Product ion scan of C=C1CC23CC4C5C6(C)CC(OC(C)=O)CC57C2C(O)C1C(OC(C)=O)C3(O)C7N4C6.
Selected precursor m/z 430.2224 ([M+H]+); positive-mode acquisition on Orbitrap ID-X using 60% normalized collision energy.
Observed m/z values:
{"mzs": [57.033,93.070,105.070,121.101,131.085,144.080,149.096,158.096,160.075,263.167,264.174,277.146,282.185,292.170,310.180,323.188,324.196,352.190,370.201,430.222], "intensities": [5,16,30,14,11,81,11,13,5,8,100,6,19,99,71,7,27,18,29,20], "assignment": ["C3H5O+","C7H9+","","","","","","C11H12N+","","C19H21N+","C19H22N+","C19H19NO+","C19H24NO+","C20H22NO+","C20H24NO2+","C21H25NO2+","C21H26NO2+","C22H26NO3+","C22H28NO4+","C24H32NO6+"]}
